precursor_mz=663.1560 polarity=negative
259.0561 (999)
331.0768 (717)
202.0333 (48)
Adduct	[2M-H]-
Formula	C16H16N2O4S
Fragments	202.0333 C11H8NOS-
Name	2-(3-{2-[5-(methylcarbamoyl)-1,3-thiazol-2-yl]ethenyl}phenoxy)propanoic acid
Smiles	CNC(=O)c1cnc(C=Cc2cccc(OC(C)C(=O)O)c2)s1
Instrument	Bruker timsTOF Pro 2
Collision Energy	stepped 20/40/60 eV
Ccs	236.7
